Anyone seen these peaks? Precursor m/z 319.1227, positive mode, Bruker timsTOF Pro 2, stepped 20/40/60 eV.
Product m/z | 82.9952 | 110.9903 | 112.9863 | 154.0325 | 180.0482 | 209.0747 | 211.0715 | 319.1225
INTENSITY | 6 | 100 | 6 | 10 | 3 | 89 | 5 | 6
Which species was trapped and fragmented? [M+H]+. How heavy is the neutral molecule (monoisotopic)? 318.1150. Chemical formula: C15H18N4O2S. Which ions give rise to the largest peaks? 209.0747 C10H13N2OS+; 180.0482 C9H10NOS+; 154.0325 C7H8NOS+; 110.9903 C5H3OS+; 82.9952 C4H3S+. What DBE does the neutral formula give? 9. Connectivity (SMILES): O=C(c1ccsc1)N1CCN(Cc2nnc(C3CC3)o2)CC1. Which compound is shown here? 1-[(5-cyclopropyl-1,3,4-oxadiazol-2-yl)methyl]-4-(thiophene-3-carbonyl)piperazine.
